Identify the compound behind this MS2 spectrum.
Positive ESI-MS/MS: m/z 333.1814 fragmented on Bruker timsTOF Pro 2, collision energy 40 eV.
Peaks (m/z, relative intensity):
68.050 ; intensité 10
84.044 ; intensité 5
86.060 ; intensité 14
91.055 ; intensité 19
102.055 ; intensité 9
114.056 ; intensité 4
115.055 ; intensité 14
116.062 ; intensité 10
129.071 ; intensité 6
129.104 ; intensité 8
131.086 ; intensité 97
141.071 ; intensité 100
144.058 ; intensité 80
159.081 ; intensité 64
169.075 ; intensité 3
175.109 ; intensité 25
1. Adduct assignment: [M+H]+
2. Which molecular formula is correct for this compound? C18H24N2O4
3. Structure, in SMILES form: Cc1ccccc1C1CC1C(=O)N1CC(O)C(N(C)CC(=O)O)C1
4. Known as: 2-{[(4R)-4-hydroxy-1-[2-(2-methylphenyl)cyclopropanecarbonyl]pyrrolidin-3-yl](methyl)amino}acetic acid
